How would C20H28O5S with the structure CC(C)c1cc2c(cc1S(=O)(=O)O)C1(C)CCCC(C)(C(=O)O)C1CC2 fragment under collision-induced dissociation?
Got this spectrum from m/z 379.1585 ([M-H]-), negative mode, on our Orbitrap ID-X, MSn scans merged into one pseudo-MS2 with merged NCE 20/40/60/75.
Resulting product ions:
tall: m/z 79.957 263.074 277.089 379.157
medium: m/z 80.965 213.128 249.058 250.066 261.058 262.066 265.089
short: m/z 185.096 220.019 251.074 278.097 363.126
